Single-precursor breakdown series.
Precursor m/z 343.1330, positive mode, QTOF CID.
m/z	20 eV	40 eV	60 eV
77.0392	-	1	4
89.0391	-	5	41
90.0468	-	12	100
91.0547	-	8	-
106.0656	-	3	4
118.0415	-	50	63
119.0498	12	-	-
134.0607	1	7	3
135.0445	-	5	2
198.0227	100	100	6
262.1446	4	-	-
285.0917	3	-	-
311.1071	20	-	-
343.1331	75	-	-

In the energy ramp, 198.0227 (C8H8NO3S+) starts as the base peak and 90.0468 (C7H6+) ends as it.
Which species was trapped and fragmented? [M+H]+. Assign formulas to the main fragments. 311.1071 C14H19N2O4S+; 198.0227 C8H8NO3S+; 119.0498 C8H7O+; 118.0415 C8H6O+; 90.0468 C7H6+; 89.0391 C7H5+. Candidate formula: C15H22N2O5S. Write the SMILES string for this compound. C1C(C)OC(COC)CN1C(=O)c1cccc(CS(N)(=O)=O)c1.
